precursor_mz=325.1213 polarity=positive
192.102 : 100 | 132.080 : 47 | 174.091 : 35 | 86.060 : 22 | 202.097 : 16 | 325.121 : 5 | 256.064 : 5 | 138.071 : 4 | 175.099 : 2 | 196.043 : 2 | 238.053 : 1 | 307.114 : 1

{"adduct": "[M+H]+", "candidate_formulas": "C8H15ClF2N10 (+0.8 ppm), C15H20N2O4S (-1.1 ppm), C10H20F4N2O3S (+2.9 ppm), C17H21ClO4 (+3.7 ppm); 30 CHNOPSFCl formulas within 5 ppm", "formula": "C15H20N2O4S", "precursor_ion": "C15H21N2O4S+", "groups": "amide, sulfonamide, benzene ring, morpholine", "smiles": "CC(=O)N1CCc2cc(C)c(S(=O)(=O)N3CCOCC3)cc21", "name": "1-[5-METHYL-6-(MORPHOLINE-4-SULFONYL)-2,3-DIHYDRO-1H-INDOL-1-YL]ETHAN-1-ONE", "instrument": "Orbitrap ID-X", "collision_energy": "NCE 30"}
